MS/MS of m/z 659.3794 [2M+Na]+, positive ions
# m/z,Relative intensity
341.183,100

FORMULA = C18H26N2O3
FRAGMENTS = 341.183 C18H26N2NaO3+
INSTRUMENT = Bruker timsTOF Pro 2
COLLISION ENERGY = stepped 20/40/60 eV
CCS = 252.3
